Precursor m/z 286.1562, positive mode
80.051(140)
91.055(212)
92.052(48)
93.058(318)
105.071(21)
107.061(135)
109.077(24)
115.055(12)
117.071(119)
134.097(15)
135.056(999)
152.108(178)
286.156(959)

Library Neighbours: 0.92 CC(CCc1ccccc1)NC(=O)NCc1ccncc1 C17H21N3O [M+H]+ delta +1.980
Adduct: [M+H]+
Formula: C16H19N3O2
Fragments: 135.056 C7H7N2O+, 93.058 C6H7N+, 91.055 C7H7+
Smiles: c1ccc(CC(CO)NC(=O)NCc2ccncc2)cc1
Instrument: Bruker timsTOF Pro 2
Collision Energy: 20/40/60 eV combined
